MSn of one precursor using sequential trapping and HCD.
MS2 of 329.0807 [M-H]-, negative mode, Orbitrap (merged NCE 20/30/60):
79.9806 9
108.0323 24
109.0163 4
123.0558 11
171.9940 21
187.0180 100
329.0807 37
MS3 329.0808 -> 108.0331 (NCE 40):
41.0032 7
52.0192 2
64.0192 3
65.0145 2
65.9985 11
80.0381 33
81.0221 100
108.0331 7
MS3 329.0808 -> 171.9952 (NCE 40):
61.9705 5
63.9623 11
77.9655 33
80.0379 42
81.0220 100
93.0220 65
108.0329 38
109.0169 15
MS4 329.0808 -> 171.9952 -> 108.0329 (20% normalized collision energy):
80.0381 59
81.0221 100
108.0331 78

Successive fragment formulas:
C13H17N2O6S- -(C8H13O3)-> C5H4N2O3S-
Elemental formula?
C13H18N2O6S
Predicted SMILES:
COc1cncc(S(=O)(=O)NCC2(C(=O)O)CCOCC2)c1
